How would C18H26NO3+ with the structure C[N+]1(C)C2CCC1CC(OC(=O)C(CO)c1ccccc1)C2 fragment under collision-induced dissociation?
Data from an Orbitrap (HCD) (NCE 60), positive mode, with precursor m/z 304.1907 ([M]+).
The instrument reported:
**LESS ABUNDANT (5 to 30%)** 46.065, 67.054, 71.073, 91.054, 95.049, 95.085
**ABUNDANT (over 30%)** 93.070, 138.127
